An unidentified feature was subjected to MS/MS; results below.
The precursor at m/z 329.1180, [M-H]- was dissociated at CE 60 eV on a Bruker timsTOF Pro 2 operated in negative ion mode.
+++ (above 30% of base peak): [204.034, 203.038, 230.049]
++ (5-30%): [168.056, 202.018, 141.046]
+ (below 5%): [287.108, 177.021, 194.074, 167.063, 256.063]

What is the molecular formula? C17H19ClN4O
Index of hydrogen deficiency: 10
Predicted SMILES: CC(=O)N1CCC(Nc2cc(-c3cccc(Cl)c3)ncn2)CC1
